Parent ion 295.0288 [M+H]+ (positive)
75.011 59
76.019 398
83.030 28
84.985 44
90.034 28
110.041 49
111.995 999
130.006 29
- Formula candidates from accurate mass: C8H11ClF4N2OS (-0.5 ppm), C8H5F3N4O5 (+1.1 ppm), C13H8ClFN2O3 (+2.6 ppm), C9H10O11 (-2.7 ppm); 71 CHNOPSFCl formulas within 10 ppm
- What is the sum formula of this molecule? C13H8ClFN2O3
- Peak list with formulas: 111.995 C5H3ClN+, 110.041 C6H5FN+
- Substructure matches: carboxylic acid; amide; benzene ring; pyridine; aryl fluoride; aryl chloride
- Proposed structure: c1(C(=O)O)ccc(F)c(NC(=O)c2ccc(Cl)cn2)c1
- Instrument: Bruker timsTOF Pro 2
- Collision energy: 60 eV
- Collision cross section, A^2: 167.5
